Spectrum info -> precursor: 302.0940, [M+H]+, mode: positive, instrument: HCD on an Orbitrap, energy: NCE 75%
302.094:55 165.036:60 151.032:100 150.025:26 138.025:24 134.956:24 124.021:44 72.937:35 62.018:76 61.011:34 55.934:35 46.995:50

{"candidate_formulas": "C15H12FN3O3 (+1.5 ppm), C8H20N3O5PS (+2.0 ppm), C14H17ClFNO3 (-4.6 ppm); 22 CHNOPSFCl formulas within 5 ppm", "formula": "C15H12FN3O3", "precursor_ion": "C15H13FN3O3+", "rdbe": "11"}
